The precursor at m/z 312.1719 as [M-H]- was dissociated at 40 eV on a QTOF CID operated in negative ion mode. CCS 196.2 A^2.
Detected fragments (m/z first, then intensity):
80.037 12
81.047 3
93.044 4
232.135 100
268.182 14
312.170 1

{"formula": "C18H23N3O2", "smiles": "O=C(O)CC(c1ccccc1)C1CCN(Cc2cc[nH]n2)CC1", "name": "3-phenyl-3-{1-[(1H-pyrazol-3-yl)methyl]piperidin-4-yl}propanoic acid"}
